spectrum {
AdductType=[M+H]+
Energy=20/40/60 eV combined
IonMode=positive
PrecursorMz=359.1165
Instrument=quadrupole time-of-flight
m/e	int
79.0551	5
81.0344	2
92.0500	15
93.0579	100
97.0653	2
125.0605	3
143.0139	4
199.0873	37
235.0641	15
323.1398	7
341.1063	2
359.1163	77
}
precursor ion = C19H20ClN2O3+
fragments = 323.1398 C19H19N2O3+; 235.0641 C12H12ClN2O+; 199.0873 C12H11N2O+; 93.0579 C6H7N+; 92.0500 C6H6N+
formula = C19H19ClN2O3
smiles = O=C(Nc1ccc(OCc2cccnc2)c(Cl)c1)C1CC2CCC1O2
